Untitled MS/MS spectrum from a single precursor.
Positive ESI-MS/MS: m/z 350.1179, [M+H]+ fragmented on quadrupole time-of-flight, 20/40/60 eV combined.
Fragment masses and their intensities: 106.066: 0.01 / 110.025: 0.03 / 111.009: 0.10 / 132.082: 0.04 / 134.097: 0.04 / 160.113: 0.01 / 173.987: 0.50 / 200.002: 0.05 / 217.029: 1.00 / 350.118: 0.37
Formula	C16H19N3O4S
Smiles	NS(=O)(=O)c1ccc(C(=O)NCCN2CCCc3ccccc32)o1
